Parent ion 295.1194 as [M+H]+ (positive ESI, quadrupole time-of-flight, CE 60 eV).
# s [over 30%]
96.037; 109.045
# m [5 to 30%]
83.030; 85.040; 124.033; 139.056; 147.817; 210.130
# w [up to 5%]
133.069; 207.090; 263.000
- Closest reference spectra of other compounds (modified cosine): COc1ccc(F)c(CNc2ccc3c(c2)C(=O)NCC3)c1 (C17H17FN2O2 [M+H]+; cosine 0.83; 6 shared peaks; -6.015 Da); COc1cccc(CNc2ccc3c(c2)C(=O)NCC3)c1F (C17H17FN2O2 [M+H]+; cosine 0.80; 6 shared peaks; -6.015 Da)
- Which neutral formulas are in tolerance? C10H20Cl2N6 (-1.8 ppm), C13H15FN4O3 (-2.4 ppm), C8H18N6O4S (+3.7 ppm), C10H16F2N4O4 (-6.2 ppm), C10H19ClN4O4 (+9.0 ppm); 32 CHNOPSFCl formulas within 10 ppm
- Which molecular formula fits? C13H15FN4O3
- Assign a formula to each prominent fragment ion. 139.056 C8H8FO+, 109.045 C7H6F+, 96.037 C6H5F+, 85.040 C3H5N2O+, 83.030 C5H4F+
- Structure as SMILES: COc1cc(F)cc(CNC(=O)NCc2nc(C)no2)c1
